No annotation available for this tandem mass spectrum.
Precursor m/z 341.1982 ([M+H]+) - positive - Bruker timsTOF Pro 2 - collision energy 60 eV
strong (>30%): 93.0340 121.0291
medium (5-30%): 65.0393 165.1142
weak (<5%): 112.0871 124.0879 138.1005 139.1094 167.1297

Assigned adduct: [M+H]+. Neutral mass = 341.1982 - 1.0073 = 340.1909 Da.
Accurate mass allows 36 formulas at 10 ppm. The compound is C19H24N4O2 (+2.9 ppm, 10 rings plus double bonds).
Fragment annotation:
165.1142 C8H13N4+, loss of C11H12O2
124.0879 C6H10N3+, loss of C13H15NO2
121.0291 C7H5O2+, loss of C12H20N4
93.0340 C6H5O+, loss of C13H20N4O
65.0393 C5H5+, loss of C14H20N4O2
Observed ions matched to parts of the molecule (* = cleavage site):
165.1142 *N1CCn2c(nnc2C(C)C)C1
121.0291 *Oc1ccc(C(*)=O)cc1
93.0340 *Oc1ccc(*)cc1
Match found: C19H24N4O2 / O(CC1CC1)c1ccc(C(=O)N2CCn3c(nnc3C(C)C)C2)cc1
